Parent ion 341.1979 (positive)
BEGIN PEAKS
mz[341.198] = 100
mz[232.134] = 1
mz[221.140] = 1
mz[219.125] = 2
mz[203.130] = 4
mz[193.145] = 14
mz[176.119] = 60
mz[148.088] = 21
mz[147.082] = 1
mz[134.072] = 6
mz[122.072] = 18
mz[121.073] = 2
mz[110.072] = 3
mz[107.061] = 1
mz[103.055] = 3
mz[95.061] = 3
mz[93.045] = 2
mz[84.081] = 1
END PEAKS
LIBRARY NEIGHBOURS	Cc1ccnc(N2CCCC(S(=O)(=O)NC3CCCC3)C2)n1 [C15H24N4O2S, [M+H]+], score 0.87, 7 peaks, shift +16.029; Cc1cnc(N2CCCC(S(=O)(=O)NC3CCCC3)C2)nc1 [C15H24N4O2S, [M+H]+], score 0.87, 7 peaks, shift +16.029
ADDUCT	[M+H]+
FORMULA	C19H24N4O2
PRECURSOR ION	C19H25N4O2+
SMILES	Cc1ccc(N2CCCC(NC(=O)C(O)Cc3ccccc3)C2)nn1
INSTRUMENT	Bruker timsTOF Pro 2
COLLISION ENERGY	20/40/60 eV combined
CCS	181.6
